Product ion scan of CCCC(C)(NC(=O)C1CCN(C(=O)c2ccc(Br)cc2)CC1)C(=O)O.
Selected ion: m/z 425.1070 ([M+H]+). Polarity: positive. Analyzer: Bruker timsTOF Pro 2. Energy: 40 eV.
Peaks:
• 86.0965; 242
• 132.1024; 30
• 154.9494; 39
• 182.9446; 999
• 266.0174; 193
• 294.0121; 38
Ion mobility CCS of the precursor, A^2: 194.3
